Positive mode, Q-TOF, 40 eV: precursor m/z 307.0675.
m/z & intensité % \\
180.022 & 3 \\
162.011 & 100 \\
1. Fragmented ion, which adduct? [M+H]+
2. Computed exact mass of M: 306.0594
3. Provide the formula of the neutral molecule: C15H15ClN2OS
4. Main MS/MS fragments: 162.011 C9H5ClN+
5. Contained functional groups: amide, thioether, benzene ring, pyridine, aryl chloride
6. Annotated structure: O=C(c1ccc2ccc(Cl)cc2n1)N1CCCSCC1
7. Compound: 7-chloro-2-(1,4-thiazepane-4-carbonyl)quinoline
